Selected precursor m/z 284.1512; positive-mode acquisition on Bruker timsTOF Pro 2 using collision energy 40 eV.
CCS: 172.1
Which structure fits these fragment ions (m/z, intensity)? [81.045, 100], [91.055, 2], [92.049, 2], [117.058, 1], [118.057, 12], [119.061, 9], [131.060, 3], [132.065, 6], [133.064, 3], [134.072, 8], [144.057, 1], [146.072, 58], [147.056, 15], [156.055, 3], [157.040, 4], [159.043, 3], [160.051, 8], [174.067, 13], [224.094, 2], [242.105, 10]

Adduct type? [M+H]+. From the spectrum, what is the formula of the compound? C15H17N5O. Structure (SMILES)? CC(C)n1cc2cc(NC(=O)Cn3cccn3)ccc2n1. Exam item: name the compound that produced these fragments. N-[2-(propan-2-yl)-2H-indazol-5-yl]-2-(1H-pyrazol-1-yl)acetamide.
